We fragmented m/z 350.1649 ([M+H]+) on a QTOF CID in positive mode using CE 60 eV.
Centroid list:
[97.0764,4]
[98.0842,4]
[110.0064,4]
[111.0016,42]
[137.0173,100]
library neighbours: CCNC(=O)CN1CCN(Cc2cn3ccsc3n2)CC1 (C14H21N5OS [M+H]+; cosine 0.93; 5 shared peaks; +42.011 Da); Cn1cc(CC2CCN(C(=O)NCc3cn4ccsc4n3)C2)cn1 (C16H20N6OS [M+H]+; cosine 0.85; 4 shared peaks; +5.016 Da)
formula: C16H23N5O2S
precursor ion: C16H24N5O2S+
smiles: O=C(CN1CCN(Cc2cn3ccsc3n2)CC1)N1CCOCC1
